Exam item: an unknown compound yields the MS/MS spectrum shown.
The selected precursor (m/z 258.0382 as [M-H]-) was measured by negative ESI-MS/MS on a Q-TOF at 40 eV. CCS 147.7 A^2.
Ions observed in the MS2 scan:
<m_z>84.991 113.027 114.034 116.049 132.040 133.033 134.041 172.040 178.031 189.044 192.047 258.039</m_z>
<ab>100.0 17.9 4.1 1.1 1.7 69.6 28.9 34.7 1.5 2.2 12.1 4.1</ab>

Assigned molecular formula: C11H8F3NO3
Please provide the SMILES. COC(=O)c1cc2c(OC(F)(F)F)cccc2[nH]1
